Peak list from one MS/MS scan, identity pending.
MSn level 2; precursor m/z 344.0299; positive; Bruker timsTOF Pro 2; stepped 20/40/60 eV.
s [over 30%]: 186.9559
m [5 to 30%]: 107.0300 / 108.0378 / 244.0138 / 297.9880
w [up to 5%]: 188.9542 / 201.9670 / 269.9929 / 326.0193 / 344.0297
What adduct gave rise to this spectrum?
[M+H]+
MolecularFormula:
C14H15BrFNO3
Substructure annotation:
carboxylic acid; amide; benzene ring; aryl fluoride; aryl bromide
Structure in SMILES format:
CC(C(=O)O)C(=O)N(Cc1cc(Br)ccc1F)C1CC1
